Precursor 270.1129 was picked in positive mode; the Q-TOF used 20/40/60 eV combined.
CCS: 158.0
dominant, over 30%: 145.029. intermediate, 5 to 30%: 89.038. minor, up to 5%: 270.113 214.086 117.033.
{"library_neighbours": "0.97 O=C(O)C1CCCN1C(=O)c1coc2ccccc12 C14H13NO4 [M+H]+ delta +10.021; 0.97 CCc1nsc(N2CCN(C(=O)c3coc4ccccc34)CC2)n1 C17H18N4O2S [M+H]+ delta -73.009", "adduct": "[M+H-H2O]+", "formula": "C16H17NO4", "fragments": "145.029 C9H5O2+, 89.038 C7H5+", "rdbe": "9", "smiles": "CC(CN(C(=O)c1coc2ccccc12)C1CC1)C(=O)O"}
